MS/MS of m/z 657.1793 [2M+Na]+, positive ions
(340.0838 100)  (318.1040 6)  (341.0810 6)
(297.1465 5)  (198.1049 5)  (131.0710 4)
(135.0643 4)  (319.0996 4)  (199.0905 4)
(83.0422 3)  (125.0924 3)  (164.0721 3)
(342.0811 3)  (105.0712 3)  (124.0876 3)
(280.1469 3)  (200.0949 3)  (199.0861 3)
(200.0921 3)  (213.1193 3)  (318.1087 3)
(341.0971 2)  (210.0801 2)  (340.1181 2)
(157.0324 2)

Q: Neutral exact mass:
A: 317.0946
Q: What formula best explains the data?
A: C14H15N5O2S
Q: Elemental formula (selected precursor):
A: C28H30N10NaO4S2+
Q: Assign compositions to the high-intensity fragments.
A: 340.0838 C14H15N5NaO2S+, 105.0712 C8H9+
Q: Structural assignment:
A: CCCc1ccc(S(=O)(=O)Nc2nc3ncccn3n2)cc1
Q: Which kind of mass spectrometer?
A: Bruker timsTOF Pro 2
Q: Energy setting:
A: 60 eV
Q: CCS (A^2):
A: 255.9
